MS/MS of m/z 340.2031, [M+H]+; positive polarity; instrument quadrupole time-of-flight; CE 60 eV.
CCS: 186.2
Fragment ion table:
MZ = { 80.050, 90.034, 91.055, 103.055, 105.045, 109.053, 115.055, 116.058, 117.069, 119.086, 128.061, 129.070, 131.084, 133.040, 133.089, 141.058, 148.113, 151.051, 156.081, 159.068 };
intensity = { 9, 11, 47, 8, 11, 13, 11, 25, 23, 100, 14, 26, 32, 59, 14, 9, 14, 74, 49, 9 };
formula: C20H25N3O2
smiles: Cc1ccc2c(c1)CCN(C(=O)NCc1ccnc(OC(C)C)c1)C2
